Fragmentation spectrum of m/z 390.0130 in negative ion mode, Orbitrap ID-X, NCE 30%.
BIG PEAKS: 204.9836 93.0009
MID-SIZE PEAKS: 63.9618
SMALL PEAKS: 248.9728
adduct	[M-H]-
formula	C14H12ClF2N3O4S
precursor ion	C14H11ClF2N3O4S-
smiles	CCS(=O)(=O)c1ncc(Cl)c(C(=O)Nc2ccc(OC(F)F)cc2)n1
name	5-chloro-N-[4-(difluoromethoxy)phenyl]-2-(ethylsulfonyl)pyrimidine-4-carboxamide
